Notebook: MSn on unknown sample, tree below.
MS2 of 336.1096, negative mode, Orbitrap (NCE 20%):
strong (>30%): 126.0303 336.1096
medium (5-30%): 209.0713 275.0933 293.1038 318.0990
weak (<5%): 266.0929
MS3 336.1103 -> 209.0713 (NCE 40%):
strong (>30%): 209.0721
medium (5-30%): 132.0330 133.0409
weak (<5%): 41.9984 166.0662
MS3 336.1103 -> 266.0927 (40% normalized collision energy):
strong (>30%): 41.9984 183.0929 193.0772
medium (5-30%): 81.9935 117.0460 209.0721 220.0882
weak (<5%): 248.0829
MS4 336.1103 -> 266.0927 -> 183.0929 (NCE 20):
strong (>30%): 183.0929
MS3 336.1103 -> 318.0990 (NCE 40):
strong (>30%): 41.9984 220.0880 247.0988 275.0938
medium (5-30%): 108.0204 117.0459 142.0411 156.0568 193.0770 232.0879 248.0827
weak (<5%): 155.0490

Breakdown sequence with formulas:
C17H14N5O3- -(C4H5N3O2)-> C13H9N2O-
C17H14N5O3- -(H2O)-> C17H12N5O2-
So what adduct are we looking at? [M-H]-. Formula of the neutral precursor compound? C17H15N5O3. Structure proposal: [nH]1c(C(=O)Nc2ccccc2Nc2ccccc2)c(N)c(=O)[nH]c1=O.
